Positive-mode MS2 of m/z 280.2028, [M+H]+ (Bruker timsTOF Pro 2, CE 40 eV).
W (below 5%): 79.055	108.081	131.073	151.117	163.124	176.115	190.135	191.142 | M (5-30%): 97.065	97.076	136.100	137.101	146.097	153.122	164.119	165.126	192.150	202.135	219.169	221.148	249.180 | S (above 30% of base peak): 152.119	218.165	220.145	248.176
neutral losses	CH4O (methanol) to 248.176
formula	C15H25N3O2
smiles	CCc1cc(NCC2(OC)CCOCC2)nc(CC)n1
name	2,6-diethyl-N-[(4-methoxyoxan-4-yl)methyl]pyrimidin-4-amine
